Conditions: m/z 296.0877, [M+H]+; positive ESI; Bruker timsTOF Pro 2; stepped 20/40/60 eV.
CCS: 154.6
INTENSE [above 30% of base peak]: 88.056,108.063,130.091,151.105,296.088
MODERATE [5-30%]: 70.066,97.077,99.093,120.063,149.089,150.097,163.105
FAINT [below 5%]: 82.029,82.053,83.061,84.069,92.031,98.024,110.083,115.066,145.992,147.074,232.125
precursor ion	C10H16F2N3O3S+
fragments	151.105 C6H13F2N2+, 108.063 C4H8F2N+, 88.056 C4H7FN+
formula	C10H15F2N3O3S
groups	tertiary amine, sulfonamide, piperazine
smiles	o1ccc(CS(=O)(=O)N2CCN(CC(F)F)CC2)n1
